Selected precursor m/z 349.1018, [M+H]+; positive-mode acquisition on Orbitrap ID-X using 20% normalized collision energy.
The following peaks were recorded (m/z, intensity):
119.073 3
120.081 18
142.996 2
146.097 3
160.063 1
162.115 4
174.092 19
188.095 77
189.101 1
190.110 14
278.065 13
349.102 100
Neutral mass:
348.0944
Composition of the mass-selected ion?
C17H18FN2O3S+
Write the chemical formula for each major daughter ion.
190.110 C11H14N2O+, 188.095 C11H12N2O+, 174.092 C11H12NO+, 162.115 C10H14N2+, 120.081 C8H10N+, 119.073 C8H9N+
What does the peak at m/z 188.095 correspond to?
C11H12N2O+
Q: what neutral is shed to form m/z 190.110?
C6H4FO2S
Molecular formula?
C17H17FN2O3S
Equivalents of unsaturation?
10
What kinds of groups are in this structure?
lactam, sulfonamide, benzene ring, aryl fluoride
Any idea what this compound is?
3-FLUORO-N-[1-(4-METHYLPHENYL)-2-OXOPYRROLIDIN-3-YL]BENZENE-1-SULFONAMIDE
Connectivity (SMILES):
Cc1ccc(N2CCC(NS(=O)(=O)c3cccc(F)c3)C2=O)cc1
